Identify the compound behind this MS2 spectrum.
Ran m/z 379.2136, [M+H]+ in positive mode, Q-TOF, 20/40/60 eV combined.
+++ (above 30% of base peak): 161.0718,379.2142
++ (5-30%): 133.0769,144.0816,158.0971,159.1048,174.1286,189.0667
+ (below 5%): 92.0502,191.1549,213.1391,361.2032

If [M+H]+ is correct, the neutral compound is 379.2136 - 1.0073 = 378.2063 Da.
Of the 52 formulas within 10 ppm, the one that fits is C22H26N4O2 (+2.0 ppm, RDBE 12).
Which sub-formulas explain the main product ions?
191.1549 C12H19N2+, loss of C10H8N2O2
189.0667 C10H9N2O2+, loss of C12H18N2
174.1286 C12H16N+, loss of C10H11N3O2
161.0718 C9H9N2O+, loss of C13H18N2O
159.1048 C11H13N+, loss of C11H14N3O2
158.0971 C11H12N+, loss of C11H15N3O2
144.0816 C10H10N+, loss of C12H17N3O2
133.0769 C8H9N2+, loss of C14H18N2O2
92.0502 C6H6N+, loss of C16H21N3O2
The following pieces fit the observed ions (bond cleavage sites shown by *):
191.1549 *N1CCCC1c1cccc(N(C)C)c1
189.0667 *C(=O)Cn1c(=O)n(C)c2ccccc21
174.1286 *CCCC(*)c1cccc(N(C)C)c1
161.0718 *Cn1c(=O)n(C)c2ccccc21
The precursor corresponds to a C22H26N4O2 species with structure CN(C)c1cccc(C2CCCN2C(=O)Cn2c(=O)n(C)c3ccccc32)c1.
